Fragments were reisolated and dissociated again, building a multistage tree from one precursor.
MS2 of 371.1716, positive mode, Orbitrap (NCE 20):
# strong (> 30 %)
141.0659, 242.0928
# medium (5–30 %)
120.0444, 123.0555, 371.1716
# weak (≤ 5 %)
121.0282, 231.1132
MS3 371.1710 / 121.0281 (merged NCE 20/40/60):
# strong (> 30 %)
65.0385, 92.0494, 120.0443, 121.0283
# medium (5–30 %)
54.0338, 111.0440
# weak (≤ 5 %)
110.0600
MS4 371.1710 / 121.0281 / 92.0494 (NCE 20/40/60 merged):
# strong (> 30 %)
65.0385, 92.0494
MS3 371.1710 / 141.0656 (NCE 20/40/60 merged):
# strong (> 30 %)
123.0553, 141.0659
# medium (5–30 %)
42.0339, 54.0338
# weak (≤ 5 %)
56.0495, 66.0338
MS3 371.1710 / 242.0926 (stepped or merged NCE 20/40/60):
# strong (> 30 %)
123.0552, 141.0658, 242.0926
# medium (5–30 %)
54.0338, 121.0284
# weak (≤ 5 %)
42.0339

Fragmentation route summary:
C19H23N4O4+, minus C12H18N4O2 gives C7H5O2+
C19H23N4O4+, minus C6H11NO2 gives C13H12N3O2+
In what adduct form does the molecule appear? [M+H]+. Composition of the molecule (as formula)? C19H22N4O4. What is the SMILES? c1cc(NC(=O)c2cc(C)n(C)n2)ccc1C(=O)N1CCC(C(=O)O)CC1.
